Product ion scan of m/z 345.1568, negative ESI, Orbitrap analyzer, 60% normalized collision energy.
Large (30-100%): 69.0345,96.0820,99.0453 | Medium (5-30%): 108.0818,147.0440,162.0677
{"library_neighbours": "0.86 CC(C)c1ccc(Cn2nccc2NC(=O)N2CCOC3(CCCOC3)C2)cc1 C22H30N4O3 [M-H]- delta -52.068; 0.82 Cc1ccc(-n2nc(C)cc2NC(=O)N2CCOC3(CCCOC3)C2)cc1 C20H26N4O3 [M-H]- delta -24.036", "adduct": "[M-H]-", "neutral_mass": "346.1641", "candidate_formulas": "C17H22N4O4 (-0.1 ppm), C13H27FO9 (+0.5 ppm), C10H22N10O2S (-2.1 ppm); 31 CHNOPSFCl formulas within 5 ppm", "formula": "C17H22N4O4", "fragments": "162.0677 C8H8N3O-, 147.0440 C7H5N3O-, 99.0453 C5H7O2-, 96.0820 C6H10N-, 69.0345 C4H5O-", "groups": "urea, morpholine, furan, pyrazole", "name": "N-[3-(furan-2-yl)-1-methyl-1H-pyrazol-5-yl]-1,8-dioxa-4-azaspiro[5.5]undecane-4-carboxamide", "smiles": "Cn1nc(-c2ccco2)cc1NC(=O)N1CCOC2(CCCOC2)C1"}
